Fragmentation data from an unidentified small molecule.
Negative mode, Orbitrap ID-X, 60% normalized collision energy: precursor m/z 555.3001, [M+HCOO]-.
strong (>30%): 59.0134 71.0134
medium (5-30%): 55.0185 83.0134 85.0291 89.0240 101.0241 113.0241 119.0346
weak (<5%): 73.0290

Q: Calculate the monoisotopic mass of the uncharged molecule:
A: 510.3040
Q: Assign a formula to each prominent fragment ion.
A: 101.0241 C4H5O3-; 89.0240 C3H5O3-; 85.0291 C4H5O2-; 71.0134 C3H3O2-; 59.0134 C2H3O2-
Q: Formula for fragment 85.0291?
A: C4H5O2-
Q: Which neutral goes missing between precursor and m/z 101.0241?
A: C21H42O10
Q: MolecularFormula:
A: C24H46O11
Q: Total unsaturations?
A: 2
Q: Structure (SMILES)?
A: CCCCCCCCCCCCOC1OC(CO)C(OC2OC(CO)C(O)C(O)C2O)C(O)C1O
